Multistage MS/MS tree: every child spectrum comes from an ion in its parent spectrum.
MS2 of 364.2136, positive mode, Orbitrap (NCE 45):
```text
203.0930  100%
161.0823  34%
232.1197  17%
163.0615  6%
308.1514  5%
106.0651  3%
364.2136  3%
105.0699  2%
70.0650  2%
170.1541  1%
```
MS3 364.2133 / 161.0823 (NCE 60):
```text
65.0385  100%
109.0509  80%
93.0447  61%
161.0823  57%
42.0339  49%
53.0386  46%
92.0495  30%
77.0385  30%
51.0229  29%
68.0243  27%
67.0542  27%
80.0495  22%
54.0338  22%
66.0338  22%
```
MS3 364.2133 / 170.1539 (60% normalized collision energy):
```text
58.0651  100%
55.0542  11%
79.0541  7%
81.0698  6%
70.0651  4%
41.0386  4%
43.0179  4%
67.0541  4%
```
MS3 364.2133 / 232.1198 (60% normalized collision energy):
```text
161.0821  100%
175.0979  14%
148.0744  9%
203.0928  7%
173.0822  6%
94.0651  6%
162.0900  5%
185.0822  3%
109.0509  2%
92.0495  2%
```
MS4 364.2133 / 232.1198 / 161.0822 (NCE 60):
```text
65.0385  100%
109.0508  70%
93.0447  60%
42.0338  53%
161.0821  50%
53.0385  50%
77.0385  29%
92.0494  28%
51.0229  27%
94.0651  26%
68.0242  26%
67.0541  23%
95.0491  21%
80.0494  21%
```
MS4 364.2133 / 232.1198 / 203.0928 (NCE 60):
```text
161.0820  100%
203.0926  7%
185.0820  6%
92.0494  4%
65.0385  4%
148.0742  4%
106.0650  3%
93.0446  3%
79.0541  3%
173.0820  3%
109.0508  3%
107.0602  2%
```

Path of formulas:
C21H26N5O+, minus C13H17NO gives C8H9N4+
C21H26N5O+, minus C10H12 gives C11H14N5O+, minus C3H5NO gives C8H9N4+
C21H26N5O+, minus C10H12 gives C11H14N5O+, minus CH3N gives C10H11N4O+
Q: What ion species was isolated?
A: [M+H]+
Q: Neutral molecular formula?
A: C21H25N5O
Q: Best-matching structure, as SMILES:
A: Cc1nc2ncnn2c(C)c1CCC(=O)N1CC(C)(C)C1c1ccccc1
